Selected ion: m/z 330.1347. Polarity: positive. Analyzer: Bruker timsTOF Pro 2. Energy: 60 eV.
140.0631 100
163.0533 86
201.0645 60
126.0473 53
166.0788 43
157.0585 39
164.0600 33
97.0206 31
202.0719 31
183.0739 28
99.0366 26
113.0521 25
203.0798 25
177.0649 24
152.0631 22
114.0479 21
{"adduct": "[M+H]+", "candidate_formulas": "C13H22F3NO3S (+0.5 ppm), C11H25ClN3O4P (+0.9 ppm), C11H19N7O3S (+1.3 ppm), C14H15F4N5 (+3.2 ppm), C18H20ClN3O (-6.3 ppm); 43 CHNOPSFCl formulas within 10 ppm", "formula": "C14H15F4N5", "precursor_ion": "C14H16F4N5+", "smiles": "Cn1cc(C(F)(F)F)nc1C1CCCN(c2ncc(F)cn2)C1"}
